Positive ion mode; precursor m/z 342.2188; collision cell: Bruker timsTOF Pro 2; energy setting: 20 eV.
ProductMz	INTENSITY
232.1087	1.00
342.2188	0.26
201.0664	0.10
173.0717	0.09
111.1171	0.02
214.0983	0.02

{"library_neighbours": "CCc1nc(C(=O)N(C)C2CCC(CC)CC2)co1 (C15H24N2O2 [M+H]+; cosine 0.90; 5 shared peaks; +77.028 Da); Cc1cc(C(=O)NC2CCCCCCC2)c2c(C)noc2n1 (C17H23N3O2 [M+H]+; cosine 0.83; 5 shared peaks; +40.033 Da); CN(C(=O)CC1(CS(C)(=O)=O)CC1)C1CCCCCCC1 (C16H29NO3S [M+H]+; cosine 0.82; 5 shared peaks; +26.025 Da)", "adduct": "[M+H]+", "neutral_mass": "341.2103", "formula": "C20H27N3O2", "fragments": "232.1087 C12H14N3O2+, 201.0664 C11H9N2O2+, 173.0717 C10H9N2O+", "rdbe": "9", "groups": "amide; benzene ring; long alkyl chain", "smiles": "CN(C(=O)Cc1nn(C)c(=O)c2ccccc12)C1CCCCCCC1"}
